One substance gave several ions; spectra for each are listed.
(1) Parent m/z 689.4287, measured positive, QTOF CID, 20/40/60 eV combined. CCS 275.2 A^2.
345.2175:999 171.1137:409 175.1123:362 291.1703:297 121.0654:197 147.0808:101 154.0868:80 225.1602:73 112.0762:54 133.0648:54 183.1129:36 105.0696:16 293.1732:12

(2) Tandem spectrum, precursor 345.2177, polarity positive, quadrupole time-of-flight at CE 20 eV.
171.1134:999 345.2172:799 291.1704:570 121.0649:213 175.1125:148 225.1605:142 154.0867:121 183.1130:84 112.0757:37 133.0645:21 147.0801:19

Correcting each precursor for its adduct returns 344.2107 from 689.4287 as [2M+H]+; 344.2104 from 345.2177 as [M+H]+.
- Neutral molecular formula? C20H28N2O3
- What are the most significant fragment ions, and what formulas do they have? from the [M+H]+ precursor, 291.1704 C16H23N2O3+; 175.1125 C12H15O+; 171.1134 C8H15N2O2+; 154.0867 C8H12NO2+; 121.0649 C8H9O+
- Annotated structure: c1c(C)ccc(CNC(=O)C2CCN(C(C)=O)CC2)c1OCC1CC1
